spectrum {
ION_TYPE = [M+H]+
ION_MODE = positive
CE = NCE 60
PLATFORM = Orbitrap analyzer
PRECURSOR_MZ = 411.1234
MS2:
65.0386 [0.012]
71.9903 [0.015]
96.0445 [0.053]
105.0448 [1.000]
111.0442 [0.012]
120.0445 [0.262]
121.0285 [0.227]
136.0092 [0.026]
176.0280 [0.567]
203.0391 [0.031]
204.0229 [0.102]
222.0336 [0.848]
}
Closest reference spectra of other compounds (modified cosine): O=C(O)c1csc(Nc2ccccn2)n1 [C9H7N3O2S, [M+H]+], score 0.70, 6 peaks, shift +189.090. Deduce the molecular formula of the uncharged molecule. C19H18N6O3S. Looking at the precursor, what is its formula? C19H19N6O3S+. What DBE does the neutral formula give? 14. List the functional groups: amide, benzene ring, pyridine, thiazole. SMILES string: NC(=O)CCNC(=O)c1ccc(NC(=O)c2csc(Nc3ccccn3)n2)cc1.
